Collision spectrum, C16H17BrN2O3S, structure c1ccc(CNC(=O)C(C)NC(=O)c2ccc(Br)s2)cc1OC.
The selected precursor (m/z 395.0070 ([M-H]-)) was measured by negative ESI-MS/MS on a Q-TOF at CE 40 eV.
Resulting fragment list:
- 30-100%: 160.906; 233.093
- 5-30%: 78.918; 80.980; 218.068
- 0-5%: 108.055; 234.091
